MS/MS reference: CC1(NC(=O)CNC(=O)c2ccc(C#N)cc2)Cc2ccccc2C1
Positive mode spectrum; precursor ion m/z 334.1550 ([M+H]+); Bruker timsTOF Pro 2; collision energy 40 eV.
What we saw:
91.054, Intensität 23 C7H7+; 102.034, Intensität 5 C7H4N+; 115.054, Intensität 2 C9H7+; 116.062, Intensität 4 C9H8+; 129.070, Intensität 5 C10H9+; 130.029, Intensität 100 C8H4NO+; 131.086, Intensität 94 C10H11+; 159.056, Intensität 4 C9H7N2O+
